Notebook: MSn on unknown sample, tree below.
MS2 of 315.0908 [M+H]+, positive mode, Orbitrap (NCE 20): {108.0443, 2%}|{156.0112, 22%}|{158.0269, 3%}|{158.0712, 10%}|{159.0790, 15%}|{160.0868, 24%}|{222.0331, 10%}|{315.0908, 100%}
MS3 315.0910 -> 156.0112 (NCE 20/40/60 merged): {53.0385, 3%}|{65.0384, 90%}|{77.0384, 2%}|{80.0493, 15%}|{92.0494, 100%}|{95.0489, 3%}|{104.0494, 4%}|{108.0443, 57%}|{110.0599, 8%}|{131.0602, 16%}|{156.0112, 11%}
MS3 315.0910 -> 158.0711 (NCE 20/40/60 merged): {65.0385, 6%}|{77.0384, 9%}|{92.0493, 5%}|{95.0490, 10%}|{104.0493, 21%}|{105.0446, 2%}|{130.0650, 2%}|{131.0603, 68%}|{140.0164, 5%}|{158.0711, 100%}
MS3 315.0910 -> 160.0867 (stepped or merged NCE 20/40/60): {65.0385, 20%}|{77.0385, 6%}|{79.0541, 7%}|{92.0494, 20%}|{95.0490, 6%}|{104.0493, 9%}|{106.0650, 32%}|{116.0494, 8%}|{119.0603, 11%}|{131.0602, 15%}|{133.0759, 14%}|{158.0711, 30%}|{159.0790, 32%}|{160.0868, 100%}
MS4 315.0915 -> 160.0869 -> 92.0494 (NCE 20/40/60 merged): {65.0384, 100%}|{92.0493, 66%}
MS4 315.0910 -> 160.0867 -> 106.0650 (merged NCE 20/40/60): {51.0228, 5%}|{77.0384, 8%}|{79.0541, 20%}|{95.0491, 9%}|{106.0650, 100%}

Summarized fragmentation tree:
C15H15N4O2S+ -(C9H9N3)-> C6H6NO2S+
C15H15N4O2S+ -(C6H7NO2S)-> C9H8N3+
C15H15N4O2S+ -(C6H5NO2S)-> C9H10N3+ -(C3H4N2)-> C6H6N+
C15H15N4O2S+ -(C6H5NO2S)-> C9H10N3+ -(C2H2N2)-> C7H8N+
Q: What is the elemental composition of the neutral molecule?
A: C15H14N4O2S
Q: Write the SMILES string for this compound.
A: Nc1ccc(S(=O)(=O)Nc2ccnn2-c2ccccc2)cc1
Q: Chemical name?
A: sulfaphenazole
